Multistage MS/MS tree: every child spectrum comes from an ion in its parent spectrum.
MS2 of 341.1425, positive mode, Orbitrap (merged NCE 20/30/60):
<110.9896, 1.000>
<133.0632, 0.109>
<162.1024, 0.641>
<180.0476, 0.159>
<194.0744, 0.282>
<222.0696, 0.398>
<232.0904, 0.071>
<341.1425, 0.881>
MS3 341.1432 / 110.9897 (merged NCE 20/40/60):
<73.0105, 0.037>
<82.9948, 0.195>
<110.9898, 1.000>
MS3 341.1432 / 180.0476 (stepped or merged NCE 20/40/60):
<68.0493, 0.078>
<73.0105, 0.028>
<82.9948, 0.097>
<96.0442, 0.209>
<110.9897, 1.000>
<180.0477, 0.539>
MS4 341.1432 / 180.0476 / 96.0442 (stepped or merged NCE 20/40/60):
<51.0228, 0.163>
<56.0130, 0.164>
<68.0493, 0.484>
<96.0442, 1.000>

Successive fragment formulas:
C18H21N4OS+, minus C13H18N4 gives C5H3OS+
C18H21N4OS+, minus C9H11N3 gives C9H10NOS+, minus C4H4S gives C5H6NO+
adduct	[M+H]+
formula	C18H20N4OS
smiles	CCCc1nc2cccnc2n1C1CCN(C(=O)c2ccsc2)C1
name	3-{2-PROPYL-3H-IMIDAZO[4,5-B]PYRIDIN-3-YL}-1-(THIOPHENE-3-CARBONYL)PYRROLIDINE
